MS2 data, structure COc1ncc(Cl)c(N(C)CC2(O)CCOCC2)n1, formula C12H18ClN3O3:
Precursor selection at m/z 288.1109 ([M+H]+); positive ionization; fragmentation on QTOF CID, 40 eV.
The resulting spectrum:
87.0446 3
90.0110 4
117.0218 18
128.9853 3
131.0375 3
142.0170 7
143.0009 14
161.0117 5
172.0276 8
174.0432 100
288.1113 7
